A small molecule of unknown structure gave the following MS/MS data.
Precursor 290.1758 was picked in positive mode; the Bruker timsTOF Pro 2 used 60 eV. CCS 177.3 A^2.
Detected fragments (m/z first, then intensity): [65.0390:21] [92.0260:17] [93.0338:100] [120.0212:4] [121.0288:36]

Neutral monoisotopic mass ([M+H]+): 290.1758 - 1.0073 = 289.1685 Da
At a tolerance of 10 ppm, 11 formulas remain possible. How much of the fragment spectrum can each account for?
C10H23N7OS +0.2 ppm, 100%
C17H23NO3 +2.5 ppm, 100%
C15H20FN5 -6.1 ppm, 77%
C11H24N5O2P +6.1 ppm, 80%
C10H20FN7O2 +7.9 ppm, 80%
Parsimony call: C17H23NO3 (+2.5 ppm, RDBE 7) beats C10H23N7OS, which covers the fragments equally but needs more heteroatom kinds.
Consistent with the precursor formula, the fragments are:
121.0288 C7H5O2+, loss of C10H19NO
120.0212 C7H4O2+, loss of C10H20NO
93.0338 C6H5O+, loss of C11H19NO2
92.0260 C6H4O+, loss of C11H20NO2
65.0390 C5H5+, loss of C12H19NO3
Product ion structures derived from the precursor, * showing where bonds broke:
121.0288 *Oc1cccc(C(*)=O)c1
120.0212 *Oc1cccc(C(*)=O)c1
93.0338 *Oc1cccc(*)c1
92.0260 *Oc1cccc(*)c1
The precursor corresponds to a C17H23NO3 species with structure CC(C)=CCOc1cccc(C(=O)NCC2CCOC2)c1.
